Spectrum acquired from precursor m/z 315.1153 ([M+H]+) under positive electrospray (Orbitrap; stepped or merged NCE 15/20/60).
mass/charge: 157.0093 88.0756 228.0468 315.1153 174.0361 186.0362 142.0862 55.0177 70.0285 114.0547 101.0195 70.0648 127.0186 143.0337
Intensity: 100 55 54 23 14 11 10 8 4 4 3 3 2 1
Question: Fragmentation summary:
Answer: 228.0468 C10H8F2NO3+; 186.0362 C8H6F2NO2+; 174.0361 C7H6F2NO2+; 157.0093 C7H3F2O2+; 88.0756 C4H10NO+
Question: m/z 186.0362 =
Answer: C8H6F2NO2+
Question: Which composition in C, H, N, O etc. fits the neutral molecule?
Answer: C14H16F2N2O4
Question: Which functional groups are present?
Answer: amide, phenol, benzene ring, morpholine, aryl fluoride
Question: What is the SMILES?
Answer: O=C(NCCC(=O)N1CCOCC1)c1c(F)ccc(O)c1F
